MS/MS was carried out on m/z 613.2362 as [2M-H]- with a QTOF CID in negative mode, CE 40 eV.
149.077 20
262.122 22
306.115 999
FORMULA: C16H18FNO4
FRAGMENTS: 306.115 C16H17FNO4-
GROUPS: carboxylic acid, amide, benzene ring, morpholine, aryl fluoride
SMILES: O=C(O)C1CN(C(=O)C2(c3cccc(F)c3)CCC2)CCO1
